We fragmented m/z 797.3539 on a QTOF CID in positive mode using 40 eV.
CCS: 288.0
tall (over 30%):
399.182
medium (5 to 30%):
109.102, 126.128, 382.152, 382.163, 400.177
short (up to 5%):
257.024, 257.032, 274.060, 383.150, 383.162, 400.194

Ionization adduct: [2M+H]+. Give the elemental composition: C19H22F4N4O. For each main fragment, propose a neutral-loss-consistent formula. 274.060 C11H8F4N3O+; 126.128 C8H16N+; 109.102 C8H13+. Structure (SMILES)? CC1(CN)CCC(NC(=O)c2cnn(-c3ccccc3F)c2C(F)(F)F)CC1. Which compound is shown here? N-[4-(aminomethyl)-4-methylcyclohexyl]-1-(2-fluorophenyl)-5-(trifluoromethyl)-1H-pyrazole-4-carboxamide.
